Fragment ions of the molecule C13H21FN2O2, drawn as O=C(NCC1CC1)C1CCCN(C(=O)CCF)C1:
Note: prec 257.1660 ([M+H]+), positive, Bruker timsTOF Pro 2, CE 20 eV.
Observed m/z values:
84.0820 7
112.0766 55
140.1077 2
158.0984 39
166.0871 8
166.1235 6
183.1498 3
185.1089 7
186.0932 69
203.1200 12
237.1604 42
239.1564 6
257.1668 100
Collision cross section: 157.8
